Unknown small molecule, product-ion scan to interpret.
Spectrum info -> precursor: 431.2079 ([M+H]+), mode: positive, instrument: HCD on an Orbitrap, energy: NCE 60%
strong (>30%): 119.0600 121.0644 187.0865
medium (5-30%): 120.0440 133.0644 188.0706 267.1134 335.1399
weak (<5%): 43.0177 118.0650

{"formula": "C25H26N4O3", "smiles": "COc1ccc(CC(=O)Nc2ccc(-c3nc(Cn4nc(C)cc4C)c(C)o3)cc2)cc1"}
